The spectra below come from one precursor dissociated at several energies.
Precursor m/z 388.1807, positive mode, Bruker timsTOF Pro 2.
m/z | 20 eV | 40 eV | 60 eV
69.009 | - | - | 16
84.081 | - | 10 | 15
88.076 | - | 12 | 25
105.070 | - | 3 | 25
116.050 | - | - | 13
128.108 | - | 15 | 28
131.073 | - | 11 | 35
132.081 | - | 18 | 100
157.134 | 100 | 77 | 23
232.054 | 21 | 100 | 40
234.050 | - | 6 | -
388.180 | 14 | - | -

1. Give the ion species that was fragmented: [M+H]+
2. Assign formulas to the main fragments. 232.054 C11H10N3OS+, 157.134 C8H17N2O+, 128.108 C7H14NO+, 105.070 C8H9+, 88.076 C4H10NO+, 84.081 C5H10N+, 69.009 C2HN2O+
3. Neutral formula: C19H25N5O2S
4. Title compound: N-[5-(3,5-dimethylphenyl)-1,3,4-thiadiazol-2-yl]-4-methyl-octahydro-2H-pyrido[4,3-b][1,4]oxazine-6-carboxamide
5. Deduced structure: Cc1cc(C)cc(-c2nnc(NC(=O)N3CCC4OCCN(C)C4C3)s2)c1
